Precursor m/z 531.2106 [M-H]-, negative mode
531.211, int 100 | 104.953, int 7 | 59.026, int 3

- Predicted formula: C29H27F3N6O
- What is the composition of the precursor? C29H26F3N6O-
- How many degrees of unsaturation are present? 18
- Class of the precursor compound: Benzene and substituted derivatives / Anilides
- Which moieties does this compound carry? amide, tertiary amine, benzene ring, piperazine, pyrazole, pyrimidine, trifluoromethyl
- Canonical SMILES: Cc1ccc(C(=O)Nc2ccc(CN3CCN(C)CC3)c(C(F)(F)F)c2)cc1C#Cc1cnc2ccnn2c1
- Which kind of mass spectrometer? Orbitrap ID-X
- CE: NCE 20%
